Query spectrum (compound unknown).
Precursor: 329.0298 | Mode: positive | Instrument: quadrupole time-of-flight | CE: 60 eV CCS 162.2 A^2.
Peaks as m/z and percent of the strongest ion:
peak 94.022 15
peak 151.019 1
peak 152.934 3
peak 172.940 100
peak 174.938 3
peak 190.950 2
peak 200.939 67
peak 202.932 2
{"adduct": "[M+H]+", "formula": "C13H14BrFN2O2", "smiles": "NC(=O)C1CCCN(C(=O)c2ccc(Br)c(F)c2)C1"}
